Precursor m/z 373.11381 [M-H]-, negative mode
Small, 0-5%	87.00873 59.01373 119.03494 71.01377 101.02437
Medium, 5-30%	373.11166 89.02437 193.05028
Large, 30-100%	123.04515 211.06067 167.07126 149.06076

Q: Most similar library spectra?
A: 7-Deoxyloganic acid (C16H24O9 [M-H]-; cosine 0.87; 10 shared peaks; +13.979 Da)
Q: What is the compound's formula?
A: C16H22O10
Q: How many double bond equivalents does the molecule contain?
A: 6
Q: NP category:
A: Terpenoids; Monoterpenoids
Q: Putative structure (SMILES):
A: O=C(O)C1=COC(OC2OC(CO)C(O)C(O)C2O)C2C(CO)=CCC12
Q: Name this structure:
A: Geniposidic acid
Q: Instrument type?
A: Orbitrap ID-X
Q: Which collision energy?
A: NCE 20%
